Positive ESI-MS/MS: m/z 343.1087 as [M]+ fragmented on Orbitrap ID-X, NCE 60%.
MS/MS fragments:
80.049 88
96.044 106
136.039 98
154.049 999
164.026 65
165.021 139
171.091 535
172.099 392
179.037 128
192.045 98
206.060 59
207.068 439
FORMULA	C18H18ClN3O2
RDBE	11
SMILES	Cn1cccc(C(=O)N2CCN(C3CC3)c3ccc(Cl)cc32)c1=O
